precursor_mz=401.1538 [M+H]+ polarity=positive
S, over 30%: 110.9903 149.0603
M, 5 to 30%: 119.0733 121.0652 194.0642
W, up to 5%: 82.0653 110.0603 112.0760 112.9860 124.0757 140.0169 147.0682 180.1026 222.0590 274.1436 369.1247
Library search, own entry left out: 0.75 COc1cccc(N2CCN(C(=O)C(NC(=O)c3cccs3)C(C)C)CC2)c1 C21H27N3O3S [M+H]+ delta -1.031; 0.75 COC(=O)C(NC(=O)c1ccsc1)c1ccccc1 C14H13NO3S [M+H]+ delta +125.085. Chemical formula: C21H24N2O4S. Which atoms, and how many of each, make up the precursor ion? C21H25N2O4S+. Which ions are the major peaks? 194.0642 C10H12NOS+; 149.0603 C9H9O2+; 110.9903 C5H3OS+. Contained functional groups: ester; amide; methoxy; benzene ring; piperidine; thiophene. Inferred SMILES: COC(=O)c1ccc(CN(C)C(=O)C2CCN(C(=O)c3cccs3)CC2)cc1. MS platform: Bruker timsTOF Pro 2. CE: 40 eV. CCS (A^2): 179.7.
